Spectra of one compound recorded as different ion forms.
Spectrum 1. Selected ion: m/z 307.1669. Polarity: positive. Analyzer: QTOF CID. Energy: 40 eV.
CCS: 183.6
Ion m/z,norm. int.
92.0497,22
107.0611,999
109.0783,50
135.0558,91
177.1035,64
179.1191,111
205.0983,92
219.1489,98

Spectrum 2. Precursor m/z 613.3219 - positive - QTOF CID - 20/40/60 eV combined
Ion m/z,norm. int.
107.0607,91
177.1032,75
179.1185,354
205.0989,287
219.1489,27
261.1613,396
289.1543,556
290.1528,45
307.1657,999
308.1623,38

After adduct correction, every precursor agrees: 306.1596 from 307.1669 as [M+H]+; 306.1573 from 613.3219 as [2M+H]+.
{"formula": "C16H22N2O4", "fragments": "from the [2M+H]+ precursor, 307.1657 C16H23N2O4+, 289.1543 C16H21N2O3+, 261.1613 C15H21N2O2+, 205.0989 C11H13N2O2+, 179.1185 C10H15N2O+", "smiles": "CC(C)C(=O)Nc1ccc(NC(=O)CC(C)(C)C(=O)O)cc1"}
